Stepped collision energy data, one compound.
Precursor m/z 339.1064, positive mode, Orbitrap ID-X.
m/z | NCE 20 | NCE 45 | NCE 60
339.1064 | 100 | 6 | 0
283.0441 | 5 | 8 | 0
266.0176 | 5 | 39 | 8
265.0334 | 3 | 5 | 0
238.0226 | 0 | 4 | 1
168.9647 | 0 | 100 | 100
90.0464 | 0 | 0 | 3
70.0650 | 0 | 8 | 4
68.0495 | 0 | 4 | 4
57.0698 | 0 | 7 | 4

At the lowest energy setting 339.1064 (C16H24BrN2O+) is the base peak; at the highest, 168.9647 (C7H6Br+) is.
Q: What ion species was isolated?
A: [M+H]+
Q: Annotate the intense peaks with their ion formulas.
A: 266.0176 C12H13BrNO+; 168.9647 C7H6Br+
Q: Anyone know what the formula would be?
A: C16H23BrN2O
Q: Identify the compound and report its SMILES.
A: CC(C)(C)NC(=O)C1CCN(Cc2ccccc2Br)C1
